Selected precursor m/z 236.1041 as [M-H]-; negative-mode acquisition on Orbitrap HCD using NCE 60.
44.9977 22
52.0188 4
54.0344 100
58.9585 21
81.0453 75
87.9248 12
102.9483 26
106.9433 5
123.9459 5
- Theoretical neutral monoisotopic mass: 237.1113
- Elemental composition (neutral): C11H15N3O3
- Can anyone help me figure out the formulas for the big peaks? 81.0453 C4H5N2-; 54.0344 C3H4N-; 52.0188 C3H2N-; 44.9977 CHO2-
- Give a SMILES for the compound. CN1C(=O)CCC(C(=O)O)C1c1ccnn1C
